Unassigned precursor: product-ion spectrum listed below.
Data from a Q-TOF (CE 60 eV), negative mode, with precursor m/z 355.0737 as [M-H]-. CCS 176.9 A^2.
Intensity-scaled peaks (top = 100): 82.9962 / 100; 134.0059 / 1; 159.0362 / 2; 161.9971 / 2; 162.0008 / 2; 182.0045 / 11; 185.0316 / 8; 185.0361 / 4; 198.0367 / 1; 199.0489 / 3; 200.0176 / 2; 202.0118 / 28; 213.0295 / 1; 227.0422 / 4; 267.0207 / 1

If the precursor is [M-H]-, then M = 355.0737 + 1.0073 = 356.0810 Da.
132 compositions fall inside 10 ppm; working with C16H15F3N2O2S (+1.0 ppm; RDBE 9).
My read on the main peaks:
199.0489 C9H6F3N2-, loss of C7H8O2S
185.0316 C8H4F3N2-, loss of C8H10O2S
82.9962 C4H3S-, loss of C12H11F3N2O2
The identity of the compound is O=C(Nc1cc(C(F)(F)F)ccc1N1CCOCC1)c1cccs1, formula C16H15F3N2O2S.
